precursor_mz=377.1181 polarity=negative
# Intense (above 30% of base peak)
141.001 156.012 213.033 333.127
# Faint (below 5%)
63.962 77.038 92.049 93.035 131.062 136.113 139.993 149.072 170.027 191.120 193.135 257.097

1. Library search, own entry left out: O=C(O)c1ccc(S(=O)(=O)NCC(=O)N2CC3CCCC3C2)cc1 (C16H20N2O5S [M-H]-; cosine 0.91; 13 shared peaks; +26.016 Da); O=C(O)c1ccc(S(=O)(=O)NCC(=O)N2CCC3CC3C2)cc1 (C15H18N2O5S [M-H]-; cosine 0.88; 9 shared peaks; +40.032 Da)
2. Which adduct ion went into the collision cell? [M-H]-
3. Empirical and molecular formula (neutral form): C18H22N2O5S
4. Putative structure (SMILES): C(NS(=O)(=O)c1ccc(C(=O)O)cc1)C(=O)N1C2CCC1CC1(CC1)C2
5. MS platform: Bruker timsTOF Pro 2
6. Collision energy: 40 eV
7. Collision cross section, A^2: 193.5
